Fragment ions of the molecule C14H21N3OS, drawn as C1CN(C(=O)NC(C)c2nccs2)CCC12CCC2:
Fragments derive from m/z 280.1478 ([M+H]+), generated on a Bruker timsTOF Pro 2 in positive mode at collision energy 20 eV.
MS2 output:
strong (above 30% of base peak): 112.0224 [C5H6NS+], 126.1286 [C8H16N+], 155.0283 [C6H7N2OS+]
medium (5-30%): 152.1078 [C9H14NO+], 157.0245, 280.1479 [C14H22N3OS+]
CCS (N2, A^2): 166.9
